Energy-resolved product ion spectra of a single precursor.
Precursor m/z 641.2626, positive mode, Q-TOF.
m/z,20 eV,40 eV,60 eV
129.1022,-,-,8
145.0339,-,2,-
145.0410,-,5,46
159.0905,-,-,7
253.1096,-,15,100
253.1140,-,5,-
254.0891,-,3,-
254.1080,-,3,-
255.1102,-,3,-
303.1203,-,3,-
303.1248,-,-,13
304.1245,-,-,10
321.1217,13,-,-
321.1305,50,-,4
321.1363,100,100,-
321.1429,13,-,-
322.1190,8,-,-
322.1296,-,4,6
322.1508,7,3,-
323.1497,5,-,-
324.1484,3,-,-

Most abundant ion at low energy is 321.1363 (C18H17N4O2+); at high energy it is 253.1096 (C14H13N4O+).
Adduct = [2M+H]+
Fragments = 321.1363 C18H17N4O2+; 303.1248 C18H15N4O+; 253.1096 C14H13N4O+; 145.0410 C8H5N2O+
Formula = C18H16N4O2
Smiles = O=C(Nc1ccc(NC(=O)C2CC2)cc1)c1ccc2[nH]cnc2c1
